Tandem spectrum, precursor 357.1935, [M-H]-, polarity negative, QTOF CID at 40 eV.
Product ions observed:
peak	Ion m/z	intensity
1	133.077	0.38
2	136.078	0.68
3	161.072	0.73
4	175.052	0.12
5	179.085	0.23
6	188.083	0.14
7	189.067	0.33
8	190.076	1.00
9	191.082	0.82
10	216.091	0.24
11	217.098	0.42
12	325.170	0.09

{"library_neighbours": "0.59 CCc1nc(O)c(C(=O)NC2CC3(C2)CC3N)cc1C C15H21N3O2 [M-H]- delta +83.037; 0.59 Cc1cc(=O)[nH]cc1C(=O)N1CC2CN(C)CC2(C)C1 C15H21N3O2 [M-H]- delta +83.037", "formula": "C19H26N4O3", "fragments": "217.098 C12H13N2O2-; 191.082 C10H11N2O2-; 190.076 C10H10N2O2-; 161.072 C9H9N2O-; 136.078 C8H10NO-", "groups": "amide, methoxy, pyridine, pyrrolidine, imidazole", "smiles": "COC1CC(c2nc(C)c(C)[nH]2)N(C(=O)c2cc(O)nc(C(C)C)c2)C1", "name": "4-[(2S,4R)-2-(4,5-dimethyl-1H-imidazol-2-yl)-4-methoxypyrrolidine-1-carbonyl]-6-(propan-2-yl)pyridin-2-ol"}
